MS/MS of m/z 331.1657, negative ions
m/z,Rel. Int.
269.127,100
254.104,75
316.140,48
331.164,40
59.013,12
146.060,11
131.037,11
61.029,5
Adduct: [M-H]-
Formula: C18H24N2O4
Fragments: 316.140 C17H20N2O4-; 269.127 C16H17N2O2-; 254.104 C15H14N2O2-; 146.060 C9H8NO-; 59.013 C2H3O2-
Smiles: c1c(OC)ccc2cc(C(=O)NCC3(OCCO)CCCC3)[nH]c12
Instrument: Orbitrap ID-X
Collision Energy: 30% (normalized)
